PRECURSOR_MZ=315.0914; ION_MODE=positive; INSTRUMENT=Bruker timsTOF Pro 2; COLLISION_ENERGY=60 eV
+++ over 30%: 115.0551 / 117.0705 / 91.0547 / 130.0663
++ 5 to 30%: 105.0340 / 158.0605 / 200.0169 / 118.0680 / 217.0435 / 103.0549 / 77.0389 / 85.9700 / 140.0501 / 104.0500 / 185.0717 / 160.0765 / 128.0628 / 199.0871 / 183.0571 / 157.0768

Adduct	[M+H]+
Precursor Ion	C15H15N4O2S+
Formula	C15H14N4O2S
Rdbe	11
Smiles	c1(-c2[nH]c(SCc3nnc(C)o3)nc(=O)c2C)ccccc1
